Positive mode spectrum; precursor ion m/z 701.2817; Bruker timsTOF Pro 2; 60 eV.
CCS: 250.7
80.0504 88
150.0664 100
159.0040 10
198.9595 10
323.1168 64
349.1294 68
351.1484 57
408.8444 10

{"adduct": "[2M+H]+", "formula": "C17H17F3N4O", "smiles": "O=C(c1[nH]nc2c1CNCC2)N1CCc2cc(C(F)(F)F)ccc2C1", "name": "2-{2H,4H,5H,6H,7H-pyrazolo[4,3-c]pyridine-3-carbonyl}-6-(trifluoromethyl)-1,2,3,4-tetrahydroisoquinoline"}
